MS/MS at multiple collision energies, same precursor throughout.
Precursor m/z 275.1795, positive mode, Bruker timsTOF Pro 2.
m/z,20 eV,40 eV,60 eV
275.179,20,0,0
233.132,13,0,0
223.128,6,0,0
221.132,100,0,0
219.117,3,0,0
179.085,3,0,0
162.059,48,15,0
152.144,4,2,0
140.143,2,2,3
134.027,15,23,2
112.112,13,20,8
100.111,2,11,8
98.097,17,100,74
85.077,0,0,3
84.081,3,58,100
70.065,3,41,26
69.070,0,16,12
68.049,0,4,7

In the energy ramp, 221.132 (C9H21N2O2S+) starts as the base peak and 84.081 (C5H10N+) ends as it.
1. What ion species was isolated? [M+H]+
2. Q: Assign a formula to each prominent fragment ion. 233.132 C10H21N2O2S+, 221.132 C9H21N2O2S+, 162.059 C6H12NO2S+, 134.027 C4H8NO2S+, 112.112 C7H14N+, 100.111 C6H14N+, 98.097 C6H12N+, 84.081 C5H10N+
3. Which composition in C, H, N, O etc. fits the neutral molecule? C13H26N2O2S
4. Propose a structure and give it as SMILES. C(C)CN(CC1CC1)S(=O)(=O)N1CCCC(C)C1
5. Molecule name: N-(cyclopropylmethyl)-3-methyl-N-propylpiperidine-1-sulfonamide
